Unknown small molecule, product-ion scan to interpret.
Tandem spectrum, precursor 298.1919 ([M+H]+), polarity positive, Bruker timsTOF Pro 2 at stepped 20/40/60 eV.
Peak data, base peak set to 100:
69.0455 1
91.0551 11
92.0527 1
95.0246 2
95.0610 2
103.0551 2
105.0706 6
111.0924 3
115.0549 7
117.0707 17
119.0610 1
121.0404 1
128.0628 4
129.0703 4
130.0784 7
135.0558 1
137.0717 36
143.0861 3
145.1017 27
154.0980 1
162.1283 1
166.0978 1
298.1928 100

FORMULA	C18H23N3O
SMILES	CC(C)c1[nH]ncc1C(=O)NCC1CCCc2ccccc21
